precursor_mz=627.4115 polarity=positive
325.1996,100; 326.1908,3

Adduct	[2M+Na]+
Neutral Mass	302.2107
Formula	C17H26N4O
Fragments	325.1996 C17H26N4NaO+
Instrument	Bruker timsTOF Pro 2
Collision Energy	20 eV
Ccs	251.4
